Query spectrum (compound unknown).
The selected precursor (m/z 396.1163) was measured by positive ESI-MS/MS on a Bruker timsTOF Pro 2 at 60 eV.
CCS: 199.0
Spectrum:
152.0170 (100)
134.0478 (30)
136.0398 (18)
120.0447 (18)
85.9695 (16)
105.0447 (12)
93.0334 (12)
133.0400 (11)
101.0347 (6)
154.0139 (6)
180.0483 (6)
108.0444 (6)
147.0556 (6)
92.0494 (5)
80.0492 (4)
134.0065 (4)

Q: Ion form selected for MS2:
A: [M+H]+
Q: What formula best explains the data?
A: C16H21N5O3S2
Q: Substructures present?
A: amide, aniline nitrogen, urea, thioether, benzene ring
Q: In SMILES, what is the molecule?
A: CCOc1ccccc1Nc1nnc(SCC(=O)NC(=O)NC(C)C)s1
